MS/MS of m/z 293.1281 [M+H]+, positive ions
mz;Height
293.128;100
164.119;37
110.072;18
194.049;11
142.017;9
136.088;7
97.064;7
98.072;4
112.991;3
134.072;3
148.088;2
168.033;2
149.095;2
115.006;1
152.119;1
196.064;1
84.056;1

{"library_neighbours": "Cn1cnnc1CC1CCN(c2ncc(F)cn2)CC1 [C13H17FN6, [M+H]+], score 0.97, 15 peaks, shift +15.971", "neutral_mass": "292.1203", "candidate_formulas": "C15H20ClF3 (+0.9 ppm), C13H17ClN6 (+1.7 ppm), C13H19F3N2S (-4.4 ppm); 31 CHNOPSFCl formulas within 10 ppm", "formula": "C13H17ClN6", "precursor_ion": "C13H18ClN6+", "groups": "piperidine, pyrimidine, aryl chloride", "smiles": "Cn1cnnc1CC1CCN(c2ncc(Cl)cn2)CC1", "instrument": "Bruker timsTOF Pro 2", "collision_energy": "stepped 20/40/60 eV", "ccs": "165.0"}
